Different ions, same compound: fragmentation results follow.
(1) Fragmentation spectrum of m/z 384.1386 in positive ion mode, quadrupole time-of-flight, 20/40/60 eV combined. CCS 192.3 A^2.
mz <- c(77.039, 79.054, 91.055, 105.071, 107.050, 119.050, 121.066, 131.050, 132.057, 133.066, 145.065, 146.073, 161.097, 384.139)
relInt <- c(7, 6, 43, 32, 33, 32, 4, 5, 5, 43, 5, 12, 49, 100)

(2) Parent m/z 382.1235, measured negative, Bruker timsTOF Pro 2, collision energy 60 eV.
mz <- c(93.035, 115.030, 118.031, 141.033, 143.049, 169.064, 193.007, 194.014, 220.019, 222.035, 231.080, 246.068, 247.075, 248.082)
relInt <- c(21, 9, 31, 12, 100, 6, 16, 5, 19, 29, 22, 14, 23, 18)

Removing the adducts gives 383.1313 from 384.1386 as [M+H]+, 383.1308 from 382.1235 as [M-H]-.
Q: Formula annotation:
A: C20H21N3O3S
Q: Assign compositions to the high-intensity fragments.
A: from the [M+H]+ precursor, 161.097 C11H13O+; 133.066 C9H9O+; 119.050 C8H7O+; 107.050 C7H7O+; 91.055 C7H7+
Q: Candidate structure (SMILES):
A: CS(=O)(=O)c1ccc2ncnc(NCc3ccccc3OC3CCC3)c2c1
